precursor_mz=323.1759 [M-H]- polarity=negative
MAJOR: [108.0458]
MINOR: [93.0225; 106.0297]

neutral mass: 324.1838
formula: C20H24N2O2
precursor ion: C20H23N2O2-
fragments: 108.0458 C6H6NO-; 93.0225 C5H3NO-
smiles: CCCN(C(=O)c1cc(C)cc(O)n1)C1CCc2ccccc2C1
instrument: Bruker timsTOF Pro 2
collision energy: 60 eV
ccs: 260.4
